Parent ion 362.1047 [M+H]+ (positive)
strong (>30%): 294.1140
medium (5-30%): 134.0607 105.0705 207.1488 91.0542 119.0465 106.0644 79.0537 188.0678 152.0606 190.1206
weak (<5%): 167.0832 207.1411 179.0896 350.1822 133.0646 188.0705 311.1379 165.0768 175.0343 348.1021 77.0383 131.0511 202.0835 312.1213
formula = C18H19NO5S
diagnostic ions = 91.0542 = benzyl/tropylium, 77.0383 = phenyl
groups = carboxylic acid; methoxy; aniline nitrogen; sulfonamide; benzene ring
name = 1-[(3-methoxyphenyl)methanesulfonyl]-1,2,3,4-tetrahydroquinoline-4-carboxylic acid
smiles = COc1cccc(CS(=O)(=O)N2CCC(C(=O)O)c3ccccc32)c1
instrument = Bruker timsTOF Pro 2
collision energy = 20/40/60 eV combined
ccs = 182.8
